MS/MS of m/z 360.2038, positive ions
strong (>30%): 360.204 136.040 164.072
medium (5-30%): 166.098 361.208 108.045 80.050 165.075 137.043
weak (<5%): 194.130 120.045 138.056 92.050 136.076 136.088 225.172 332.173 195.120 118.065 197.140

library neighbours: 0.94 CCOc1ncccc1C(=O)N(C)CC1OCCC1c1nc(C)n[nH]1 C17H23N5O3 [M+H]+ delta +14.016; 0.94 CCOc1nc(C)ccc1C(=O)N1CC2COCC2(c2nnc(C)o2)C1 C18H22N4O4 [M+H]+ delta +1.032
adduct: [M+H]+
formula: C18H25N5O3
fragments: 166.098 C8H12N3O+; 164.072 C9H10NO2+; 136.040 C7H6NO2+
groups: amide; pyridine
smiles: CCOc1nc(C)ccc1C(=O)N(C)CC1OCCC1c1nc(C)n[nH]1
instrument: Bruker timsTOF Pro 2
collision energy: 20/40/60 eV combined
ccs: 188.4
